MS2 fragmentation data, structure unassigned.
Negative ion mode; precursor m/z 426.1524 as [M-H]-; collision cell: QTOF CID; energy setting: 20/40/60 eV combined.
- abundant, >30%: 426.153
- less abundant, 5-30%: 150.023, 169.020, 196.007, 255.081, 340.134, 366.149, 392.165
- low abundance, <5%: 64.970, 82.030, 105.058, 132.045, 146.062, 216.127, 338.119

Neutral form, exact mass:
427.1599
What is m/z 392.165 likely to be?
C19H26N3O4S-
Which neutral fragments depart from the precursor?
H2S (hydrogen sulfide) to 392.165
Neutral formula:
C19H29N3O4S2
What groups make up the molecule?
amide, tertiary amine, sulfonamide, thioether, benzene ring, morpholine
Top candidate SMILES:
S1CCC(C)N(CC(=O)Nc2ccc(C)c(S(=O)(=O)N3CCOCC3)c2)CC1
What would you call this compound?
2-(5-methyl-1,4-thiazepan-4-yl)-N-[4-methyl-3-(morpholine-4-sulfonyl)phenyl]acetamide
